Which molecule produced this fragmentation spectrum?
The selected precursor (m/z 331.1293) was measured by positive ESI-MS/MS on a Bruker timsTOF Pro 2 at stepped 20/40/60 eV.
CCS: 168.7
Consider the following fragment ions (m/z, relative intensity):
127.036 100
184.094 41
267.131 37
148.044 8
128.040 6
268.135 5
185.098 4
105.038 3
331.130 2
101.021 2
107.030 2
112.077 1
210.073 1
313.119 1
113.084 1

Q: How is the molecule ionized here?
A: [M+H]+
Q: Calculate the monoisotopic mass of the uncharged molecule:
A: 330.1214
Q: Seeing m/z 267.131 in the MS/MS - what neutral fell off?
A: CH4OS
Q: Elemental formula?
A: C15H20F2N2O2S
Q: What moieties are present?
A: urea; benzene ring; aryl fluoride
Q: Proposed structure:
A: CC(CS(C)=O)NC(=O)N(Cc1c(F)cccc1F)C1CC1
